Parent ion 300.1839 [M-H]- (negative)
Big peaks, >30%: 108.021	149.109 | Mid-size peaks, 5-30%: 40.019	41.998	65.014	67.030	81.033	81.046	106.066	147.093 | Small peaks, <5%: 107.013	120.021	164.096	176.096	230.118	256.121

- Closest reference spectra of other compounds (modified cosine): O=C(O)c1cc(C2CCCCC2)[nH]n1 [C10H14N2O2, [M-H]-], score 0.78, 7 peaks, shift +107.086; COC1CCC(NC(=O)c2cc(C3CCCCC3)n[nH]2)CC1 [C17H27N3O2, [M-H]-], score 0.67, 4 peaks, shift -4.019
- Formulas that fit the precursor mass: C13H24FN5O2 (-0.8 ppm), C8H25ClFN9 (+2.1 ppm), C14H28N3O2P (-2.4 ppm), C16H23N5O (+3.0 ppm), C10H25F2N5O3 (-4.5 ppm); 7 CHNOPSFCl formulas within 5 ppm
- Give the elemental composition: C16H23N5O
- What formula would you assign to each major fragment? 149.109 C9H13N2-; 147.093 C9H11N2-; 108.021 C4H2N3O-; 81.046 C4H5N2-; 65.014 C3HN2-
- What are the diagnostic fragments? 41.998 = cyanate
- Which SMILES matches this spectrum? CC(C)n1cc(NC(=O)c2cc(C3CCCCC3)[nH]n2)cn1
- Which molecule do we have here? 3-cyclohexyl-N-[1-(propan-2-yl)-1H-pyrazol-4-yl]-1H-pyrazole-5-carboxamide
- MS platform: Orbitrap ID-X
- Collision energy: 60% (normalized)
